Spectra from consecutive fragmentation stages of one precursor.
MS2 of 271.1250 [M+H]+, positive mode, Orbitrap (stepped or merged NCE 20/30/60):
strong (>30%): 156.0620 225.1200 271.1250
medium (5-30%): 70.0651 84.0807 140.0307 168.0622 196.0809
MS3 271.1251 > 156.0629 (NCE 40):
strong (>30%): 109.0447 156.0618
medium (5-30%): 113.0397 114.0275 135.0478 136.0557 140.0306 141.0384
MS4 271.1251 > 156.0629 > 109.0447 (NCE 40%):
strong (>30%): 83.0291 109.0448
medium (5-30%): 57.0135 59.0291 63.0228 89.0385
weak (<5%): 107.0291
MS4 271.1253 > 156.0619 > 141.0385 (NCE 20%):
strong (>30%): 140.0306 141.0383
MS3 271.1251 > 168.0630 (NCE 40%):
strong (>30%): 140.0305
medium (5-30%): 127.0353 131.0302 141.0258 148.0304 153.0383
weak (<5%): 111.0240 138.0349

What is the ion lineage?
C13H17F2N2O2+ -(C5H9NO2)-> C8H8F2N+ -(CH2FN)-> C7H6F+
C13H17F2N2O2+ -(C5H9NO2)-> C8H8F2N+ -(CH3)-> C7H5F2N+
C13H17F2N2O2+ -(C4H9NO2)-> C9H8F2N+
FORMULA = C13H16F2N2O2
SMILES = CC(C(=O)O)N1CCN(c2cc(F)ccc2F)CC1
